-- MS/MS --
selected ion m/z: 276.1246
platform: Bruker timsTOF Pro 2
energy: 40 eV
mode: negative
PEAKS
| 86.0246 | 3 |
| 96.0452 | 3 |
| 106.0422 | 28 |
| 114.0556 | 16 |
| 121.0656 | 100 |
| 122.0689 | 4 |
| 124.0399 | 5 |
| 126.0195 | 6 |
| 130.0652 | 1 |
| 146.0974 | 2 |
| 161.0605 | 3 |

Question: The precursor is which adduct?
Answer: [M-H]-
Question: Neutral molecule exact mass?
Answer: 277.1314
Question: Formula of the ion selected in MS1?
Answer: C15H18NO4-
Question: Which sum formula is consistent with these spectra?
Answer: C15H19NO4
Question: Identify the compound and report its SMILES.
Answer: CCc1ccccc1OCC(=O)NC1(C(=O)O)CCC1
Question: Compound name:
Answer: 1-[2-(2-ethylphenoxy)acetamido]cyclobutane-1-carboxylic acid
